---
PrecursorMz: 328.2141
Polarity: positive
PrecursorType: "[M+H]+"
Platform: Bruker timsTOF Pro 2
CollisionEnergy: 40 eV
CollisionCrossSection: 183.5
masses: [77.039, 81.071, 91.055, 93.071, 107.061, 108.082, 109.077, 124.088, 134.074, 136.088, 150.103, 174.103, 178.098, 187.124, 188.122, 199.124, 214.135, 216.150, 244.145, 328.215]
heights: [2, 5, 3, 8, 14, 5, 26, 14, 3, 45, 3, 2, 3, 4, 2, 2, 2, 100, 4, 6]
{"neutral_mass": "327.2059", "formula": "C18H25N5O", "rdbe": "9", "smiles": "Cc1cnc(C)c(N2CC3CCCC3(c3nc(C(C)C)no3)C2)n1"}
